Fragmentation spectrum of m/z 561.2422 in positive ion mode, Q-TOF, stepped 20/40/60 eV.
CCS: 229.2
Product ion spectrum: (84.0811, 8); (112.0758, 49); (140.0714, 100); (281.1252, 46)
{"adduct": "[2M+H]+", "neutral_mass": "280.1172", "formula": "C12H16N4O4", "fragments": "140.0714 C7H10NO2+, 112.0758 C6H10NO+, 84.0811 C5H10N+", "rdbe": "7", "groups": "carboxylic acid, amide, lactam, pyrazole", "smiles": "O=C(O)Cn1cc(NC(=O)CN2CCCCC2=O)cn1"}
